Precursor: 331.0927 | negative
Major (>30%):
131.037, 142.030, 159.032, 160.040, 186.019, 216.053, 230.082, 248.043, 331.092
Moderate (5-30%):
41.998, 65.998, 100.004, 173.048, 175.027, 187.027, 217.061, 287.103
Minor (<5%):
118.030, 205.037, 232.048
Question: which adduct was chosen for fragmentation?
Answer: [M-H]-
Question: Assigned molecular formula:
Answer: C16H16N2O6
Question: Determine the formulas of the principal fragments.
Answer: 230.082 C13H12NO3-; 160.040 C9H6NO2-; 131.037 C8H5NO-
Question: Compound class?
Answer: Organic acids and derivatives > Carboxylic acids and derivatives > Amino acids, peptides, and analogues
Question: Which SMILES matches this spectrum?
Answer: O=C(O)CNC(=O)c1c(O)c2ccccc2n(OCC2CC2)c1=O
Question: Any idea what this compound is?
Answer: Desidustat
Question: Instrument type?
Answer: Orbitrap ID-X, MSn scans merged into one pseudo-MS2
Question: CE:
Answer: stepped or merged NCE 15/20/40/60
